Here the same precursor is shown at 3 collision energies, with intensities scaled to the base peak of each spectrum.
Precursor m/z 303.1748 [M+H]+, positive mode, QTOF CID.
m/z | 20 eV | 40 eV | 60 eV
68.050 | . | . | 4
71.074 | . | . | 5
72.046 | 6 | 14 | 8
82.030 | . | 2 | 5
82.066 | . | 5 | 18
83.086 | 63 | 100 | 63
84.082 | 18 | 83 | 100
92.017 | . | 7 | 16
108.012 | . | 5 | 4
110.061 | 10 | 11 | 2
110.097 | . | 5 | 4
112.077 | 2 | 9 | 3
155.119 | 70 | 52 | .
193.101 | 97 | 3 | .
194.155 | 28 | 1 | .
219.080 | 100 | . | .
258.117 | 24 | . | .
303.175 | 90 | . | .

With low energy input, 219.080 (C8H15N2O3S+) is the prominent product ion; with high energy input, 84.082 (C5H10N+) is.
{"fragments": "258.117 C12H20NO3S+; 219.080 C8H15N2O3S+; 194.155 C12H20NO+; 193.101 C7H17N2O2S+; 110.061 C6H8NO+; 92.017 C2H6NOS+; 84.082 C5H10N+; 83.086 C6H11+", "formula": "C14H26N2O3S", "smiles": "C=C(C)C(C)(C)C(=O)N1CCCC(S(=O)(=O)N(C)C)C1", "name": "N,N-dimethyl-1-(2,2,3-trimethylbut-3-enoyl)piperidine-3-sulfonamide"}
